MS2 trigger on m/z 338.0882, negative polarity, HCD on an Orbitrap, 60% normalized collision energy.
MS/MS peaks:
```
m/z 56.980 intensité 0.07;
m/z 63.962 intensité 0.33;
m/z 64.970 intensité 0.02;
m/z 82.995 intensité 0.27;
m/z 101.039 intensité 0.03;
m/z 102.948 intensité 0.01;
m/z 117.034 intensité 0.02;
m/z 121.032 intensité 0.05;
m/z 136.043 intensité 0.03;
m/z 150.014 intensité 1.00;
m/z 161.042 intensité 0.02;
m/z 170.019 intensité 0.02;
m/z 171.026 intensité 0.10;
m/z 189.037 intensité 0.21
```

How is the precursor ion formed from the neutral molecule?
[M-H]-
What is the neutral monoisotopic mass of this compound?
339.0963
Formula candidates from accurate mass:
C10H22N5O2PS2 (+0.7 ppm), C9H18FN7O2S2 (+2.2 ppm), C16H21NO3S2 (-2.4 ppm); 34 CHNOPSFCl formulas within 5 ppm
Elemental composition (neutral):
C16H21NO3S2
Canonical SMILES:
c1ccccc1C(O)c1ccc(CNS(=O)(=O)CC(C)C)s1
